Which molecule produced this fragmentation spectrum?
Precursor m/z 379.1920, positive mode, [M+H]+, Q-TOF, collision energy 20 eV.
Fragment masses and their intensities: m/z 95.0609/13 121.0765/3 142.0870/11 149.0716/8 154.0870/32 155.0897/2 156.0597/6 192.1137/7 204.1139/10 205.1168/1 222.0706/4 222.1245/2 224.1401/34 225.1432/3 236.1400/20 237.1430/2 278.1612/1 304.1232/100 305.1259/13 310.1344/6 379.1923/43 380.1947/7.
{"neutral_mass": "378.1838", "precursor_ion": "C17H27N6O2S+", "fragments": "304.1232 C14H18N5OS+, 236.1400 C12H18N3O2+, 224.1401 C11H18N3O2+, 204.1139 C11H14N3O+, 154.0870 C8H12NO2+, 149.0716 C8H9N2O+, 142.0870 C7H12NO2+, 95.0609 C5H7N2+", "formula": "C17H26N6O2S", "rdbe": "8", "groups": "lactam; methoxy; pyrazole", "smiles": "c1(C2C(CNc3nc(C(C)C)ns3)CC(=O)N2CCOC)cnn(C)c1"}
